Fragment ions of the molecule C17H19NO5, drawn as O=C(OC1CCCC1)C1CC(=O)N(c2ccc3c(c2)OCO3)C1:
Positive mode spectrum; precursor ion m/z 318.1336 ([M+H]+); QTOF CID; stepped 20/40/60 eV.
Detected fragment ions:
92.051 / 6, 118.066 / 6, 120.045 / 11, 150.056 / 53, 192.066 / 5, 220.062 / 12
250.073 / 100, 318.134 / 18
